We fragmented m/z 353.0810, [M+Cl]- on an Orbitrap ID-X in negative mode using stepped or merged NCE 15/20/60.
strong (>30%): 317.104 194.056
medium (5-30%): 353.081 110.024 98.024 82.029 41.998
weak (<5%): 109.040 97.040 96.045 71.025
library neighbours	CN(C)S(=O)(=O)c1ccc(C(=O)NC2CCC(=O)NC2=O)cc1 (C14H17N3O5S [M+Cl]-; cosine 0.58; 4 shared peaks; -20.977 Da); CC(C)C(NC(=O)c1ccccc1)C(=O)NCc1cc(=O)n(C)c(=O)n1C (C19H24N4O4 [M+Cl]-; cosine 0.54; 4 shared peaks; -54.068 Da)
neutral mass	318.1128
candidate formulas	C18H14N4O2 (-0.2 ppm), C11H14N10S (-2.4 ppm), C13H15ClN8 (+2.4 ppm), C9H20ClFN4O5 (+3.1 ppm), C15H15FN4O3 (-3.8 ppm); 32 CHNOPSFCl formulas within 5 ppm
formula	C15H15FN4O3
neutral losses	ClH (hydrogen chloride) to 317.104
rdbe	10
groups	amide, lactam, benzene ring, aryl fluoride
smiles	Cc1noc(CNC(=O)C2CC(=O)N(c3ccc(F)cc3)C2)n1
